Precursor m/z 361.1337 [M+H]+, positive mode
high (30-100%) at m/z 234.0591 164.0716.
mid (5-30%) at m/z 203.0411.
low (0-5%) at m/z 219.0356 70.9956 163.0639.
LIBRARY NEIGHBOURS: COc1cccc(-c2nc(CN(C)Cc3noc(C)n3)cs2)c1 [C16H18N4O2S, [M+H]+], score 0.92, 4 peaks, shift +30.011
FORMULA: C17H20N4O3S
FRAGMENTS: 234.0591 C12H12NO2S+
GROUPS: methoxy; tertiary amine; benzene ring; thiazole
SMILES: COc1ccc(-c2nc(CN(C)Cc3noc(C)n3)cs2)cc1OC
NAME: {[2-(3,4-dimethoxyphenyl)-1,3-thiazol-4-yl]methyl}(methyl)[(5-methyl-1,2,4-oxadiazol-3-yl)methyl]amine
INSTRUMENT: Bruker timsTOF Pro 2
COLLISION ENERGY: 40 eV
CCS: 183.6
